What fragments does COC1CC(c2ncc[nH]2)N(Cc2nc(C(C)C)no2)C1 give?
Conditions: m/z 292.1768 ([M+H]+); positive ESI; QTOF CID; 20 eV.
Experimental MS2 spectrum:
strong (>30%): 224.1399 292.1773
medium (5-30%): 69.0450 180.1140 182.0934 192.1137
weak (<5%): 80.0498 148.0878 150.0676 154.0981
Collision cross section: 168.5
